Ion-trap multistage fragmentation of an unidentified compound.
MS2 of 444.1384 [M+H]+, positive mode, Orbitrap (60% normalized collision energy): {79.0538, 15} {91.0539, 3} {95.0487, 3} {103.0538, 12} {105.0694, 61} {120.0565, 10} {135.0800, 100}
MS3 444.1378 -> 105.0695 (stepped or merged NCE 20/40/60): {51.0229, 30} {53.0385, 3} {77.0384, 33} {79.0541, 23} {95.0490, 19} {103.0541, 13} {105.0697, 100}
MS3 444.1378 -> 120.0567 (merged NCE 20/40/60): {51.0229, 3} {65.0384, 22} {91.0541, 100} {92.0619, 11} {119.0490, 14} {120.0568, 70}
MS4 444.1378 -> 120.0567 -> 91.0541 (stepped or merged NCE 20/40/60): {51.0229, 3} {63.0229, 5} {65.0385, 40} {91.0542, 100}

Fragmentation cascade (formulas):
C25H22N3O3S+ -(C17H13N3O3S)-> C8H9+
C25H22N3O3S+ -(C17H14N3O2S)-> C8H8O+ -(CHO)-> C7H7+
FORMULA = C25H21N3O3S
SMILES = COc1ccc(CCn2c(-c3cccs3)nc3c(c(=O)c4ccccc4n3C)c2=O)cc1
